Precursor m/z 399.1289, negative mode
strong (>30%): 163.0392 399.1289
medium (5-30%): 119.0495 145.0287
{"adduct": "[M-H]-", "candidate_formulas": "C14H24Cl2F2N6O (+1.3 ppm), C18H24O10 (-1.9 ppm), C20H18F2N4O3 (+3.7 ppm); 81 CHNOPSFCl formulas within 5 ppm", "formula": "C18H24O10", "fragments": "163.0392 C9H7O3-, 145.0287 C9H5O2-, 119.0495 C8H7O-", "class": "Lipids and lipid-like molecules / Glycerolipids", "smiles": "C(O)(COC(=O)C=Cc1ccc(O)cc1)COC1OC(CO)C(O)C(O)C1O", "name": "Regaloside A", "main_genus": "Lilium", "instrument": "Orbitrap ID-X", "collision_energy": "20% (normalized)"}
